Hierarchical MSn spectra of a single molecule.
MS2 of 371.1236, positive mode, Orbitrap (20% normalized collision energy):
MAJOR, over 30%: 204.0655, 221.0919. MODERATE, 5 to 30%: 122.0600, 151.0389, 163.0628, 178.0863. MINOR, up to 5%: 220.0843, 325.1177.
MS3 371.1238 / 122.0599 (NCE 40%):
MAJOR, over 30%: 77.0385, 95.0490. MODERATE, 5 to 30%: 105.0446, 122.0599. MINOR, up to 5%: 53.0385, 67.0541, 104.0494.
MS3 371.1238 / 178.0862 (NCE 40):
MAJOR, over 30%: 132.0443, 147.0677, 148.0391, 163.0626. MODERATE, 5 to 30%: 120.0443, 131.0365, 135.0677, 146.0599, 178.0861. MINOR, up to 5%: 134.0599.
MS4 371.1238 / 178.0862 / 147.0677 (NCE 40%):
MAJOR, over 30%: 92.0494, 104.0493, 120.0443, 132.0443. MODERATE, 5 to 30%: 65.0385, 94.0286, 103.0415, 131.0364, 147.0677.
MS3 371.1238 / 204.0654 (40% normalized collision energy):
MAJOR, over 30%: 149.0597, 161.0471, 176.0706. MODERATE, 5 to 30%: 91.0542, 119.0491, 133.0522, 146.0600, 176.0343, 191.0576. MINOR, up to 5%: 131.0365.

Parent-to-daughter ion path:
C19H19N2O6+, minus C12H11NO5 gives C7H8NO+
C19H19N2O6+, minus C9H7NO4 gives C10H12NO2+, minus CH3O gives C9H9NO+
C19H19N2O6+, minus C8H9NO3 gives C11H10NO3+
Which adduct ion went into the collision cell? [M+H]+. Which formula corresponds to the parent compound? C19H18N2O6. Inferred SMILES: COc1ccc(OC)c2[nH]c(C(=O)NC(C(=O)O)c3ccc(O)cc3)cc12.
